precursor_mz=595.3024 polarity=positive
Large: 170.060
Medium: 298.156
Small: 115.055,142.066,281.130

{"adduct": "[2M+H]+", "formula": "C17H19N3O2", "precursor_ion": "C34H39N6O4+", "fragments": "298.156 C17H20N3O2+; 281.130 C17H17N2O2+; 170.060 C11H8NO+; 142.066 C10H8N+", "smiles": "CC1CN(C(=O)c2ccc(C3(C#N)CC3)cc2)CC1C(N)=O", "instrument": "Bruker timsTOF Pro 2", "collision_energy": "60 eV", "ccs": "240.8"}
